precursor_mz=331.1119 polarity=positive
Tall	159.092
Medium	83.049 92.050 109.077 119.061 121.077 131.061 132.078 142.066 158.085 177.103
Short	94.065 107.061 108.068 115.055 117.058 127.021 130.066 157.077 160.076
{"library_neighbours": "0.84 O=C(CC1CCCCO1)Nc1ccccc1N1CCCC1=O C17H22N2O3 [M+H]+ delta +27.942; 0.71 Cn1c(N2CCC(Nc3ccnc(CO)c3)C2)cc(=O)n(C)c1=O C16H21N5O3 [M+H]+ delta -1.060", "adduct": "[M+H]+", "formula": "C17H18N2O3S", "fragments": "177.103 C10H13N2O+, 159.092 C10H11N2+, 142.066 C10H8N+, 121.077 C7H9N2+, 92.050 C6H6N+", "smiles": "Cc1occc1SCC(=O)Nc1ccccc1N1CCCC1=O", "instrument": "Bruker timsTOF Pro 2", "collision_energy": "60 eV", "ccs": "171.3"}
